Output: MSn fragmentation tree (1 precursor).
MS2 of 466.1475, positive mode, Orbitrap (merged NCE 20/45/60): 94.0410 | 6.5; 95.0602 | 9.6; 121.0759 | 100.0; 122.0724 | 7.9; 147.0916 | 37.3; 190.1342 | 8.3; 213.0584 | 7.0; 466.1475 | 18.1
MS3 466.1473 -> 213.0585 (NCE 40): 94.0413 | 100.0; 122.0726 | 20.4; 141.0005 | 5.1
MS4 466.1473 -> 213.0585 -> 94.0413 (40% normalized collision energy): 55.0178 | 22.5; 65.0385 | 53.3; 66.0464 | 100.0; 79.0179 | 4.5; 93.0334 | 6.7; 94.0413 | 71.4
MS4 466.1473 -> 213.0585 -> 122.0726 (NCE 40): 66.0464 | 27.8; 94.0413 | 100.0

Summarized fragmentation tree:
C21H28N3O5S2+ -(C11H15N3O2S)-> C10H13O3S+ -(C4H7O2S)-> C6H6O+
C21H28N3O5S2+ -(C11H15N3O2S)-> C10H13O3S+ -(C2H3O2S)-> C8H10O+
1. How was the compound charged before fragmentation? [M+H]+
2. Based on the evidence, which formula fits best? C21H27N3O5S2
3. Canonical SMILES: CCOc1ccc(S(=O)(=O)C2CS(=O)(=O)CC2N2CCN(c3ccccn3)CC2)cc1
